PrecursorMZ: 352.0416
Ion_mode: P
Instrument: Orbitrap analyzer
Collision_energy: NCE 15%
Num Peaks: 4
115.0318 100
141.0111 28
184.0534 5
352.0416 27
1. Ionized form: [M+H]+
2. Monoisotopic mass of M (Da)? 351.0347
3. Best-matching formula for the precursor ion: C14H14N3O4S2+
4. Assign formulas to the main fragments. 184.0534 C7H10N3OS+, 141.0111 C5H5N2OS+, 115.0318 C4H7N2S+
5. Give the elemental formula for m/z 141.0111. C5H5N2OS+
6. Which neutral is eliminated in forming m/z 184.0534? C7H4O3S
7. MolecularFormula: C14H13N3O4S2
8. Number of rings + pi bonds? 10
9. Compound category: Benzothiazines
10. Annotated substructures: amide; sulfonamide; benzene ring; thiazole
11. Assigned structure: S1(=O)(=O)c2ccccc2C(O)=C(C(=O)Nc2ncc(C)s2)N1C
12. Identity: meloxicam
